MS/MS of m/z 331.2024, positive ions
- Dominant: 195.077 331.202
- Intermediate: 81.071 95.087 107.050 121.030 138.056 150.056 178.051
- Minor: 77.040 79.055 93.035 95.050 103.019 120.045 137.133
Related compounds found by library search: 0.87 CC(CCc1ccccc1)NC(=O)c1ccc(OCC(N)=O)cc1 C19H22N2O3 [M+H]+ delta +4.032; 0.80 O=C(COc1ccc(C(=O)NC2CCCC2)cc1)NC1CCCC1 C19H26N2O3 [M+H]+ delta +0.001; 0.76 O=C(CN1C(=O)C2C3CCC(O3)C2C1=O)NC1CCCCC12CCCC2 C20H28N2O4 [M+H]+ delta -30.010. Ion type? [M+H]+. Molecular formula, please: C19H26N2O3. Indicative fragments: 77.040 = phenyl. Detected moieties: amide; benzene ring. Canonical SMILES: NC(=O)COc1ccc(C(=O)NC2CCC3CCCCC3C2)cc1. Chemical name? 4-(carbamoylmethoxy)-N-(decahydronaphthalen-2-yl)benzamide. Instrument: Bruker timsTOF Pro 2. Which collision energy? 20/40/60 eV combined. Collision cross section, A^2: 192.2.
